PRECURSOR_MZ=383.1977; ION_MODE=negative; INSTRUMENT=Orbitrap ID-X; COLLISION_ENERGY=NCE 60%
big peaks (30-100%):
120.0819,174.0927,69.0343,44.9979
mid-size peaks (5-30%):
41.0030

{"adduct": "[M+HCOO]-", "formula": "C21H26N2O2", "fragments": "174.0927 C11H12NO-; 120.0819 C8H10N-; 69.0343 C4H5O-; 41.0030 C2HO-", "smiles": "c1(NC(=O)CCCC(=O)Nc2ccc(C)c(C)c2)ccc(C)c(C)c1"}
